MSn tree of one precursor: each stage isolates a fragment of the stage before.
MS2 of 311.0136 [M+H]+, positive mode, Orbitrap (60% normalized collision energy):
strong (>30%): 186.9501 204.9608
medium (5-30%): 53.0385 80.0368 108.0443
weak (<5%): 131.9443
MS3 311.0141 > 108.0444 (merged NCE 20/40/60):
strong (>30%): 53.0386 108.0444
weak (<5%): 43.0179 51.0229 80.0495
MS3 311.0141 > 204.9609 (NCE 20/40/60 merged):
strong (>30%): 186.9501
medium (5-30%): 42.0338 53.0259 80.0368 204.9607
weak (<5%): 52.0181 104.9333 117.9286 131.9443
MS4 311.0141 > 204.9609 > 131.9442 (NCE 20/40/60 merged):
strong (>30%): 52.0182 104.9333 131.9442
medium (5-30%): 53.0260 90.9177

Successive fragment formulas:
C11H12BrN4O2+ -(C5H6BrN3O)-> C6H6NO+
Give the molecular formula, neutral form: C11H11BrN4O2. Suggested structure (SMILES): Cc1ccc(C=NNC(=O)c2c(Br)cnn2C)o1. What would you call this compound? 4-bromo-1-methyl-N'-[(5-methyl-2-furyl)methylene]-1H-pyrazole-5-carbohydrazide.
